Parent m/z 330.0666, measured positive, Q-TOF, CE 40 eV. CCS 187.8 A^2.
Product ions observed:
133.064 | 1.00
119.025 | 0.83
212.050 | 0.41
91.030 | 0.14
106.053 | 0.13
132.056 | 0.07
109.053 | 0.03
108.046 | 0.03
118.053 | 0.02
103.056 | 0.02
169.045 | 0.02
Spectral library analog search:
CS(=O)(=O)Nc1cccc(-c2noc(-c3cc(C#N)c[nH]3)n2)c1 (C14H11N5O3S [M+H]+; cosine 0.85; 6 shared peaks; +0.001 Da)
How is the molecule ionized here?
[M+H]+
What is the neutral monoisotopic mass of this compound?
329.0583
Deduce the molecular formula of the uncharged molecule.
C14H11N5O3S
Q: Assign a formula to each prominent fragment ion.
212.050 C8H10N3O2S+; 132.056 C7H6N3+; 119.025 C6H3N2O+; 91.030 C5H3N2+
Which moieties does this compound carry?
aniline nitrogen; nitrile; sulfonamide; benzene ring
What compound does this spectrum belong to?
N-{4-[5-(4-cyano-1H-pyrrol-2-yl)-1,2,4-oxadiazol-3-yl]phenyl}methanesulfonamide
Structure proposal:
CS(=O)(=O)Nc1ccc(-c2noc(-c3cc(C#N)c[nH]3)n2)cc1
